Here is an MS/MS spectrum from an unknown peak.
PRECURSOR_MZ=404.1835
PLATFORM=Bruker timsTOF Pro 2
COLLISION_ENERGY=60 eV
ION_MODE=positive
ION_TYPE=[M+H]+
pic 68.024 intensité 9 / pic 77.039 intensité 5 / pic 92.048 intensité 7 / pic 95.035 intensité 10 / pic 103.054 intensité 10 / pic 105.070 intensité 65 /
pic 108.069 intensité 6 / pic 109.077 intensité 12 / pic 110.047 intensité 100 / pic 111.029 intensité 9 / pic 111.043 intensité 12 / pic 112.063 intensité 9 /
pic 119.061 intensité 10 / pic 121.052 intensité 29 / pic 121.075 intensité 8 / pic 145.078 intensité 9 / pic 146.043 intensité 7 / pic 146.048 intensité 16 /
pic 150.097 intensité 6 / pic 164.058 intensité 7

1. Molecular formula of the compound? C21H21N7O2
2. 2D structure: CC(Nc1ccc(NC(=O)CCc2nc(-c3nnc[nH]3)no2)cc1)c1ccccc1
